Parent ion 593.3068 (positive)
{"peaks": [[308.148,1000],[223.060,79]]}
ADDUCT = [2M+Na]+
FORMULA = C15H19N5O
FRAGMENTS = 308.148 C15H19N5NaO+, 223.060 C10H8N4NaO+
SMILES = O=C(NCc1nncn1-c1ccccc1)NCC1CCC1
INSTRUMENT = Bruker timsTOF Pro 2
COLLISION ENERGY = 40 eV
CCS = 252.5
